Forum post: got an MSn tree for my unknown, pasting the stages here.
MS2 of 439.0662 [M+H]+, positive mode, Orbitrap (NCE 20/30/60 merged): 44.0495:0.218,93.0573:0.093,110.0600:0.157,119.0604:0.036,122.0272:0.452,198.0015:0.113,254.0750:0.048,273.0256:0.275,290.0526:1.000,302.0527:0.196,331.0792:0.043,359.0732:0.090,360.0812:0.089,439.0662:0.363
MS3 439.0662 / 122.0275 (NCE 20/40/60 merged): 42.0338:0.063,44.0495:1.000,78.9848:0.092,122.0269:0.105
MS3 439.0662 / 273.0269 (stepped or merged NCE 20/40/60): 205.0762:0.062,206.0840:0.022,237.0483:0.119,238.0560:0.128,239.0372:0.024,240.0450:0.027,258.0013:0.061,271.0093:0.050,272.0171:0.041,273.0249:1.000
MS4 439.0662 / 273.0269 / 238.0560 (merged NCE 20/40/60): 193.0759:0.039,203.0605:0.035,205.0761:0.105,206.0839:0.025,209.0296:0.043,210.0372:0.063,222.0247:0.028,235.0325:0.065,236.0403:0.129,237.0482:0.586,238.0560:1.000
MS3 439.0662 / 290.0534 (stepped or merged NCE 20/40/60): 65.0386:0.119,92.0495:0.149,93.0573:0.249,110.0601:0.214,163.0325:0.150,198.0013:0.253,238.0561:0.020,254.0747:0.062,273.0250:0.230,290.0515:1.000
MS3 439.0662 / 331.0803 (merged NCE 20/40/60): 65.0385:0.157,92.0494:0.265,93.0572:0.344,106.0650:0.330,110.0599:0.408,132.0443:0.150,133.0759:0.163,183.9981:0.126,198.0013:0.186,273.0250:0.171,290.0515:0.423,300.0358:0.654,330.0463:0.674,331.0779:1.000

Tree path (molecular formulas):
C18H20ClN4O3S2+, minus C15H12ClN3OS gives C3H8NO2S+
Neutral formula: C18H19ClN4O3S2. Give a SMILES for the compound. Cc1cc(Cl)cc2sc(N(Cc3ccccn3)C(=O)CN(C)S(C)(=O)=O)nc12.
